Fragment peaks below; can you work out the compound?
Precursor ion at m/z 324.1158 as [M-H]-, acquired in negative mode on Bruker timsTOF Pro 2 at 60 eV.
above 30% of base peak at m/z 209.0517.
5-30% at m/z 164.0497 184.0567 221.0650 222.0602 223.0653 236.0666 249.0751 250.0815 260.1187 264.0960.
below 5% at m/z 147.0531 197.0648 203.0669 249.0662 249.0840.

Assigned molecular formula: C18H16FN3O2. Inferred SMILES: CCc1nn(C)cc1C=Cc1cc(C(=O)O)c2ccc(F)cc2n1.
